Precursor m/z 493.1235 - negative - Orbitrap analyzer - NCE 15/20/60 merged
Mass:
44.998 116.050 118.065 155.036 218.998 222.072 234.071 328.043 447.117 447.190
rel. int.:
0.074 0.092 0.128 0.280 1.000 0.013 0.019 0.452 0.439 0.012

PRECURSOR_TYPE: [M+HCOO]-. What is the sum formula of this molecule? C25H21FN2O3S. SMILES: C1Cc2ccccc2N1C(=O)CS(=O)(=O)c1cn(Cc2ccc(F)cc2)c2ccccc12.
